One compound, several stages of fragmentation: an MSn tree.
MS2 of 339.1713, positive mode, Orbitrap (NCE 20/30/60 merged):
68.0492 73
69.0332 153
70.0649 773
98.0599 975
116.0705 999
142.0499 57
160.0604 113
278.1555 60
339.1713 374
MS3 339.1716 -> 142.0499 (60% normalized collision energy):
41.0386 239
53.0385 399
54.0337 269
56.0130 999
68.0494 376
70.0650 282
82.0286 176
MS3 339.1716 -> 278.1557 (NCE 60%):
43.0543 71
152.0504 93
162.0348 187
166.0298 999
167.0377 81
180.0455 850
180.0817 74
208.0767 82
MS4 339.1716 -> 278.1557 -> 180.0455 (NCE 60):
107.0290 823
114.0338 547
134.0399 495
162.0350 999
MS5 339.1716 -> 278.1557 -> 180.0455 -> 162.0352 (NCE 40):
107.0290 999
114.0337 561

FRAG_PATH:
C17H24FN2O4+ -(C11H16FNO)-> C6H8NO3+
C17H24FN2O4+ -(CH3NO2)-> C16H21FNO2+ -(C7H14)-> C9H7FNO2+ -(H2O)-> C9H5FNO+
ADDUCT: [M+H]+
FORMULA: C17H23FN2O4
SMILES: CC(C)CCOc1ccc(NC(=O)N2CCC(C(=O)O)C2)cc1F
